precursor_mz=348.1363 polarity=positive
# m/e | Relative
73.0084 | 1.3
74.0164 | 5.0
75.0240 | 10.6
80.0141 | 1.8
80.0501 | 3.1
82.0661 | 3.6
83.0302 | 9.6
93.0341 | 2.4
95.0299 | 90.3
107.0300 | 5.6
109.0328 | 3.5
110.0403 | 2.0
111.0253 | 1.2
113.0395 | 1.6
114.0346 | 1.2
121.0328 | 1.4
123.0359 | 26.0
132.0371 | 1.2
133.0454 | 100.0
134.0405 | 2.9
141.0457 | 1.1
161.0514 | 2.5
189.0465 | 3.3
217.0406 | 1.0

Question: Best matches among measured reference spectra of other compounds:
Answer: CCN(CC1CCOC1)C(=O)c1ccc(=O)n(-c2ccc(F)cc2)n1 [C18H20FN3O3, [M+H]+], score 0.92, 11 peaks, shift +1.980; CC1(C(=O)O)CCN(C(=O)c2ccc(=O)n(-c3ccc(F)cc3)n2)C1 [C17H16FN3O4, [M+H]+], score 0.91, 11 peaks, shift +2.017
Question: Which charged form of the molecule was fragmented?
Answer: [M+H]+
Question: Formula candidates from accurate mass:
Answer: C9H20ClF2N7O3 (+1.7 ppm), C17H18FN3O4 (+2.6 ppm), C14H18N7O2P (+8.8 ppm); 74 CHNOPSFCl formulas within 10 ppm
Question: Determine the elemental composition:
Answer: C17H18FN3O4
Question: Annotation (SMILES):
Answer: COC1CC(CO)N(C(=O)c2ccc(=O)n(-c3ccccc3F)n2)C1
Question: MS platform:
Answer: Bruker timsTOF Pro 2
Question: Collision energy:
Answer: 60 eV
Question: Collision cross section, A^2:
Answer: 180.1
